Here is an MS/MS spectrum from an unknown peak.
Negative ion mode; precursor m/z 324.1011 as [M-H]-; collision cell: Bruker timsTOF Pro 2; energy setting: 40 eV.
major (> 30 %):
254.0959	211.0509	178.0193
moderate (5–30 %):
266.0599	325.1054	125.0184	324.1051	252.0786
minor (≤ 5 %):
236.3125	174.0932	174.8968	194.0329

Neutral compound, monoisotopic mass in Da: 325.1081. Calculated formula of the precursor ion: C16H19ClNO4-. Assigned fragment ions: 266.0599 C13H13ClNO3-, 254.0959 C13H17ClNO2-, 252.0786 C13H15ClNO2-, 178.0193 C10H7ClO-, 174.0932 C11H12NO-, 125.0184 C7H6Cl-. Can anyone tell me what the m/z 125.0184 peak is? C7H6Cl-. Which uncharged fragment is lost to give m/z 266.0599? C3H6O. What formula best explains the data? C16H20ClNO4. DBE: 7. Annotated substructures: carboxylic acid, amide, benzene ring, morpholine, aryl chloride. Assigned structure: C1C(C(=O)O)OCCN1C(=O)C(C)(C)Cc1cccc(Cl)c1. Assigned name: 4-[3-(3-chlorophenyl)-2,2-dimethylpropanoyl]morpholine-2-carboxylic acid.
